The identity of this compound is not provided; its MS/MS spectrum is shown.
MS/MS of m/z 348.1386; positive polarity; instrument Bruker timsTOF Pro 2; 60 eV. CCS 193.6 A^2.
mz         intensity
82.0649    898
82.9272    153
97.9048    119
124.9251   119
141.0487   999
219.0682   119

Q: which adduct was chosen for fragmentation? [M+H]+. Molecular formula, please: C17H21N3O3S. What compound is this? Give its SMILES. CC(NC(=O)c1cccn1C)c1ccc(N2CCCS2(=O)=O)cc1.
